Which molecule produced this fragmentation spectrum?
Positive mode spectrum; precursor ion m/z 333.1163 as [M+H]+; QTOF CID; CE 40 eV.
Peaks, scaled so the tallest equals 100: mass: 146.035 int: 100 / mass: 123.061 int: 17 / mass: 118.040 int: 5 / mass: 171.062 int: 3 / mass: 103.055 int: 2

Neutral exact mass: 332.1085. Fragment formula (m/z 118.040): C6H4N3+. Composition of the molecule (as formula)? C16H14F2N4O2. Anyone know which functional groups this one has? amide; benzene ring; pyrazole; pyrimidine. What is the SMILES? Cc1ccc(OC(F)F)c(CNC(=O)c2cnn3cccnc23)c1.
